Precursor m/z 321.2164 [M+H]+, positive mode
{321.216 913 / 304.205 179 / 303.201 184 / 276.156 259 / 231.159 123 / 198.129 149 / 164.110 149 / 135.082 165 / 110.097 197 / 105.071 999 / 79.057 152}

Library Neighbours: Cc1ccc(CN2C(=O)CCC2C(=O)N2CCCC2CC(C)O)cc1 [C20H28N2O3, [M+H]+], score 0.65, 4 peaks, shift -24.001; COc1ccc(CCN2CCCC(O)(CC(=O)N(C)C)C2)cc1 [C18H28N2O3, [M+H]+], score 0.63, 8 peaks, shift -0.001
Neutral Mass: 320.2100
Formula: C18H28N2O3
Fragments: 198.129 C14H16N+; 164.110 C10H14NO+; 135.082 C9H11O+; 110.097 C7H12N+; 105.071 C8H9+; 79.057 C6H7+
Smiles: COCc1cccc(CN2CCCC(O)(CC(=O)N(C)C)C2)c1
Instrument: Bruker timsTOF Pro 2
Collision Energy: 20/40/60 eV combined
Ccs: 179.5
